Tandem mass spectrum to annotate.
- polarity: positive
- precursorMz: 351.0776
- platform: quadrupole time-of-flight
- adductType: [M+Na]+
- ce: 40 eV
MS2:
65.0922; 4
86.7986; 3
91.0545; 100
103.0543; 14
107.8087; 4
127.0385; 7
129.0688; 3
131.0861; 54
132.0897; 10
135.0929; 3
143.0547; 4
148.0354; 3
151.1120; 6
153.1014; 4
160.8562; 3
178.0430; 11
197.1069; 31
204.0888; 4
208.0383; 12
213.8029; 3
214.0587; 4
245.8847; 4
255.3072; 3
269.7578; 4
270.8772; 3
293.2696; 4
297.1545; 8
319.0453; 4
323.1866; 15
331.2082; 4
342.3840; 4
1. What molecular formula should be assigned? C17H16N2O3S
2. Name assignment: 3-(4-methylphenyl)-5-(phenylmethanesulfonylmethyl)-1,2,4-oxadiazole
3. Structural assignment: Cc1ccc(-c2noc(CS(=O)(=O)Cc3ccccc3)n2)cc1
